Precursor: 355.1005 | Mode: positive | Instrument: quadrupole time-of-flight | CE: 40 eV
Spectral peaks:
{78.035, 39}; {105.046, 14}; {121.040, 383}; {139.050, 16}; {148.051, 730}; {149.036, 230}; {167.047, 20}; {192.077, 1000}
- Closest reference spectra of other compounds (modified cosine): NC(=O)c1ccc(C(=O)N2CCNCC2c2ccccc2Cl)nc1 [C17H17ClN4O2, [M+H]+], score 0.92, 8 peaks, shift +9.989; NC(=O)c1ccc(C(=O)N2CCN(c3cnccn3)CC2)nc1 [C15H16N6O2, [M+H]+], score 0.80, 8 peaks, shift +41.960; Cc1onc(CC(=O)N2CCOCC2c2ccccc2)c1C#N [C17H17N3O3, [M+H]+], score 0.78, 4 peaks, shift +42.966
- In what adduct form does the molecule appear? [M+H]+
- Suggest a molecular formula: C15H13F3N4O3
- Major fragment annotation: 192.077 C9H10N3O2+; 148.051 C7H6N3O+
- Putative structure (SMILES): NC(=O)c1ccc(C(=O)NCCOc2ccc(C(F)(F)F)cn2)nc1
